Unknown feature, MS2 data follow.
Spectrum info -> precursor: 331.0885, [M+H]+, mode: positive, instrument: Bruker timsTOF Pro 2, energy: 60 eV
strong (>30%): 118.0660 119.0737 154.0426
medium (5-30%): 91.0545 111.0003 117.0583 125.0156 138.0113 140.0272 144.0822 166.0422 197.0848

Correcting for [M+H]+, the parent compound comes out at 331.0885 - 1.0073 = 330.0812 Da.
Candidate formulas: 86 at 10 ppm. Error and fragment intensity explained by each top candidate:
C13H11FN8S +0.2 ppm, 100%
C14H17Cl2FN4 -0.6 ppm, 100%
C14H19ClN2O3S +2.2 ppm, 100%
C14H19ClN2O3S or C13H11FN8S? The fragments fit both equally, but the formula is C14H19ClN2O3S (+2.2 ppm, RDBE 6).
So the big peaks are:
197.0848 C10H14ClN2+, loss of C4H6O3S
166.0422 C9H9ClN+, loss of C5H11NO3S
154.0426 C8H9ClN+, loss of C6H11NO3S
138.0113 C7H5ClN+, loss of C7H15NO3S
119.0737 C8H9N+, loss of C6H11ClNO3S
118.0660 C8H8N+, loss of C6H12ClNO3S
117.0583 C8H7N+, loss of C6H13ClNO3S
Compound: S(C)(=O)(=O)CCC(=O)N1CCN(c2cccc(Cl)c2)CC1; Formula: C14H19ClN2O3S
